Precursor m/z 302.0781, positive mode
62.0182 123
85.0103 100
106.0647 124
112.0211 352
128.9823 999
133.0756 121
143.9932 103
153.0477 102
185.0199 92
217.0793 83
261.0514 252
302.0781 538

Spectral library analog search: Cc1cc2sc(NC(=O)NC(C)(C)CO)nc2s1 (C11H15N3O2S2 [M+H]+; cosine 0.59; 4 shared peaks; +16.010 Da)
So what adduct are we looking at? [M+H]+
Formula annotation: C15H15N3S2
What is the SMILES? Cc1ccc(Nc2nc(-c3sc(C)nc3C)cs2)cc1
MS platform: Orbitrap ID-X
Which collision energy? NCE 45
